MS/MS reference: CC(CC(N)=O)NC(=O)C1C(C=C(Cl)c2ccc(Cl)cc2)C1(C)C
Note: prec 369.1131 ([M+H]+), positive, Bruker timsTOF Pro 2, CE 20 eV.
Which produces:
<peaks>
103.0871	7.8
138.9952	13.9
203.0630	12.9
231.0582	4.3
239.0396	79.7
248.0843	3.1
267.0344	100.0
274.1000	2.3
284.0609	5.1
310.0769	17.0
316.1110	2.0
352.0872	92.0
369.1137	4.0
</peaks>
